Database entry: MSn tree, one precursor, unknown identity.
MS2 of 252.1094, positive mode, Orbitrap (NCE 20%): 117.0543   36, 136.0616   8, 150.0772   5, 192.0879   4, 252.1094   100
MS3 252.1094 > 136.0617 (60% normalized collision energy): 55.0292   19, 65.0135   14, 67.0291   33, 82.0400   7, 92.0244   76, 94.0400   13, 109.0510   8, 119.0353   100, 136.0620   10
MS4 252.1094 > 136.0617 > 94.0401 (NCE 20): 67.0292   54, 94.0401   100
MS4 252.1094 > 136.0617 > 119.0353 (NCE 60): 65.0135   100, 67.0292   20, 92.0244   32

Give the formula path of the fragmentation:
C10H14N5O3+ -(C5H8O3)-> C5H6N5+ -(CH2N2)-> C4H4N3+
C10H14N5O3+ -(C5H8O3)-> C5H6N5+ -(H3N)-> C5H3N4+
1. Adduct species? [M+H]+
2. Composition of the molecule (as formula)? C10H13N5O3
3. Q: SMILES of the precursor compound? COC(=O)C(O)CCn1cnc2c(N)ncnc21
